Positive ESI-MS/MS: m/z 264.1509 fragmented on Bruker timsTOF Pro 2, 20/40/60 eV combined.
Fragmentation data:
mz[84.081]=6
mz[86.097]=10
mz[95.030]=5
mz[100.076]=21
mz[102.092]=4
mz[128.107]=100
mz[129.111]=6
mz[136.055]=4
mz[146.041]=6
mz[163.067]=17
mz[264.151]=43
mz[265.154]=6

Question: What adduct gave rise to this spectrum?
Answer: [M+H]+
Question: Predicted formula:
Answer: C14H18FN3O
Question: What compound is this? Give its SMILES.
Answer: N#Cc1cc(F)ccc1NCCN1CCCOCC1
